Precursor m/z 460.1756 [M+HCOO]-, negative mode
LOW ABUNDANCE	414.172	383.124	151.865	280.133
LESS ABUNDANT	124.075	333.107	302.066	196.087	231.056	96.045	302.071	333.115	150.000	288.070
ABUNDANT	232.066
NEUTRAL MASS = 415.1775
CANDIDATE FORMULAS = C21H26ClN5O2 (-0.3 ppm), C16H29ClF3N5S (-2.5 ppm), C15H26F4N5O2P (+3.3 ppm), C17H34ClNO6S (-5.2 ppm), C15H26FN9S2 (+9.0 ppm); 114 CHNOPSFCl formulas within 10 ppm
FORMULA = C21H26ClN5O2
PRECURSOR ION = C22H27ClN5O4-
FRAGMENTS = 232.066 C12H11ClN3-; 196.087 C12H10N3-; 150.000 C7H3ClN2-; 124.075 C7H10NO-; 96.045 C5H6NO-
GROUPS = amide, aniline nitrogen, benzene ring, piperidine, pyrimidine, aryl chloride
SMILES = N(C)C(=O)CC1CCN(C(=O)c2cc(Nc3nc(C)cc(C)n3)ccc2Cl)CC1
INSTRUMENT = Bruker timsTOF Pro 2
COLLISION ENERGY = 60 eV
CCS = 227.0
